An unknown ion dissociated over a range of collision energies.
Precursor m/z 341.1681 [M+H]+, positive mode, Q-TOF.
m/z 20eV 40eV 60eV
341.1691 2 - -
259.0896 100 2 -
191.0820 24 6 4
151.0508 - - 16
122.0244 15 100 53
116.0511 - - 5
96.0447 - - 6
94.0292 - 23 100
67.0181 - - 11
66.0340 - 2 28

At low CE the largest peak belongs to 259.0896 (C11H13F2N2O3+); by high CE, 94.0292 (C5H4NO+) is largest.
Question: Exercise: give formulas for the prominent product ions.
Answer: 259.0896 C11H13F2N2O3+; 191.0820 C10H11N2O2+; 94.0292 C5H4NO+; 67.0181 C4H3O+; 66.0340 C4H4N+
Question: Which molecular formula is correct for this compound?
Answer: C17H22F2N2O3
Question: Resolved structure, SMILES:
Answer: c1cnc(OC2CCCCC2)cc1C(=O)N1CCC(OC(F)F)C1
